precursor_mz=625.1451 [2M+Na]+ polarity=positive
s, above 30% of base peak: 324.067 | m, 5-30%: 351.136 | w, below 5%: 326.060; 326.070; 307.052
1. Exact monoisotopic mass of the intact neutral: 301.0773
2. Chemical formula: C16H15NO3S
3. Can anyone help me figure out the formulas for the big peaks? 324.067 C16H15NNaO3S+
4. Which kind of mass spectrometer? Bruker timsTOF Pro 2
5. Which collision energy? stepped 20/40/60 eV
6. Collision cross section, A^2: 247.7
